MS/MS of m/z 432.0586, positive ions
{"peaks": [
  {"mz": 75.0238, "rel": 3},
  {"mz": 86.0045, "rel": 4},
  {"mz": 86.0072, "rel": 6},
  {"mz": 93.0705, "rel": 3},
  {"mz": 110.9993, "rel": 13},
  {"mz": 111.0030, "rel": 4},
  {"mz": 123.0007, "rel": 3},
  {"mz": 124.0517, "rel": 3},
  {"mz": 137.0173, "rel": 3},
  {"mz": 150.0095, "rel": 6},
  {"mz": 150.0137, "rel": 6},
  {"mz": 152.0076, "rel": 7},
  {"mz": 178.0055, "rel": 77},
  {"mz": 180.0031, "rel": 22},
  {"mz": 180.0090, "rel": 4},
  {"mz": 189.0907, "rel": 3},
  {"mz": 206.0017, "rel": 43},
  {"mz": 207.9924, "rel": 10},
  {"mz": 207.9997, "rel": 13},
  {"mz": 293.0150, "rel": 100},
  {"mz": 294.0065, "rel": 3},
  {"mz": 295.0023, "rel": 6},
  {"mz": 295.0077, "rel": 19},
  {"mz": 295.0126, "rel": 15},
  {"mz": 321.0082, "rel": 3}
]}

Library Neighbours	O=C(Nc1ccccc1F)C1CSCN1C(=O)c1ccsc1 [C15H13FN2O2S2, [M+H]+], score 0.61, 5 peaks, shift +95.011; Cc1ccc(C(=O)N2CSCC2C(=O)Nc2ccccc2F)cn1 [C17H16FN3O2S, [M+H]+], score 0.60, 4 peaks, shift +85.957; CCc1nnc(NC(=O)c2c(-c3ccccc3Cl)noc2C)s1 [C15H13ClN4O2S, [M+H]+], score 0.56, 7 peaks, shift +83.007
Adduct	[M+H]+
Formula	C20H15ClFN3O3S
Fragments	293.0150 C13H10ClN2O2S+, 206.0017 C8H4N3O2S+, 178.0055 C9H5ClNO+
Smiles	O=C(Nc1cccc(F)c1)C1CSCN1C(=O)c1cc(-c2cccc(Cl)c2)no1
Instrument	Bruker timsTOF Pro 2
Collision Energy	stepped 20/40/60 eV
Ccs	206.9
